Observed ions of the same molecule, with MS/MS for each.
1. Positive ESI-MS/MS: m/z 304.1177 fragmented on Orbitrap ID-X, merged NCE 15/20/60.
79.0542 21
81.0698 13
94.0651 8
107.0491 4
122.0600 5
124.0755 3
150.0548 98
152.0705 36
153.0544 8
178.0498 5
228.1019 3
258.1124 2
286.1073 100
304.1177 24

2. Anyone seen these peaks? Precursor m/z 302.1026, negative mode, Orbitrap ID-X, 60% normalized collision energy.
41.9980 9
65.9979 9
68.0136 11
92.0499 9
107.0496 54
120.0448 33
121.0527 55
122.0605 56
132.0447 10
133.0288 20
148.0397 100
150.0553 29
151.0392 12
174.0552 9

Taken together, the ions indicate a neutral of 303.1104 from 304.1177 as [M+H]+, 303.1099 from 302.1026 as [M-H]-.
{"formula": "C16H17NO5", "fragments": "from the [M+H]+ precursor, 286.1073 C16H16NO4+; 152.0705 C8H10NO2+; 150.0548 C8H8NO2+; 81.0698 C6H9+; 79.0542 C6H7+", "smiles": "Cc1cc2c(cc1NC(=O)C1CC=CCC1C(=O)O)OCO2"}
